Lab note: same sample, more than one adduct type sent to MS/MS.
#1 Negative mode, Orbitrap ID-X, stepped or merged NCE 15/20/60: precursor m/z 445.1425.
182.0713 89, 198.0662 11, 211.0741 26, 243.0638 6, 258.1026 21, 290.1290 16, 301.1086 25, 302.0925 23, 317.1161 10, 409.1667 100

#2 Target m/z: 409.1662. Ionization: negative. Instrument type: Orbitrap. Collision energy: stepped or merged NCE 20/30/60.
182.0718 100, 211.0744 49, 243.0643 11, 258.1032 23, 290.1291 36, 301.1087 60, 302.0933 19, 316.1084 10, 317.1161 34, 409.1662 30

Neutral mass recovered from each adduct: 410.1731 from 445.1425 as [M+Cl]-, 410.1735 from 409.1662 as [M-H]-.
FORMULA	C25H22N4O2
FRAGMENTS	from the [M+Cl]- precursor, 302.0925 C18H12N3O2-; 301.1086 C18H13N4O-; 290.1290 C18H16N3O-; 258.1026 C17H12N3-; 182.0713 C11H8N3-
SMILES	COc1ccccc1C1C(C(=O)Nc2ccccc2)=C(C)Nc2nc3ccccc3n21
